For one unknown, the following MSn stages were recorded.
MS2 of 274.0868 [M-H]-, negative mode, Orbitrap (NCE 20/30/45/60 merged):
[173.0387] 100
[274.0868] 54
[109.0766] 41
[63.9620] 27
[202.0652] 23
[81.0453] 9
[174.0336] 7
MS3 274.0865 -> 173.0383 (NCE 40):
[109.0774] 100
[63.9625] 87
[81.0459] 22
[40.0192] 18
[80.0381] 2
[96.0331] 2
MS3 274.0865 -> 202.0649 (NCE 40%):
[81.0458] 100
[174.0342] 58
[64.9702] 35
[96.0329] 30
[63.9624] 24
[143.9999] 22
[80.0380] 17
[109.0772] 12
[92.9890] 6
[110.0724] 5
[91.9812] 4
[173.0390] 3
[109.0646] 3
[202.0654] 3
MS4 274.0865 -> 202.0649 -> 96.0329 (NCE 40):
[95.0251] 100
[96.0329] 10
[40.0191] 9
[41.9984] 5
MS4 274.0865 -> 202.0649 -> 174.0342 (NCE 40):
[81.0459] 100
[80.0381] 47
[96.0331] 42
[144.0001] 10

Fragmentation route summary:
C10H16N3O4S- -(C4H7NO2)-> C6H9N2O2S-
C10H16N3O4S- -(C3H4O2)-> C7H12N3O2S- -(C2H4)-> C5H8N3O2S-
Which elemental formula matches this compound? C10H17N3O4S
Molecular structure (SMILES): CCn1cc(S(=O)(=O)N(C)C(C)C(=O)O)nc1C
